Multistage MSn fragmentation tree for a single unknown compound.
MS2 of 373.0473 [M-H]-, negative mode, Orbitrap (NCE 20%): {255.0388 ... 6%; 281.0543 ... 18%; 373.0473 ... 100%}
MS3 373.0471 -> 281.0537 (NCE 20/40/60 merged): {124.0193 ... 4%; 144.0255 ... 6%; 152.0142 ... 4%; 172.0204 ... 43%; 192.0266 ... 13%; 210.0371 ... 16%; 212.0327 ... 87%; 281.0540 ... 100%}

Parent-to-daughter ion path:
C15H12F3N2O4S- -(C2H4O2S)-> C13H8F3N2O2-
1. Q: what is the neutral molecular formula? C15H13F3N2O4S
2. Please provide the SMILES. O=C(c1cc2cccc(C(F)(F)F)c2[nH]c1=O)N1CCS(=O)(=O)CC1
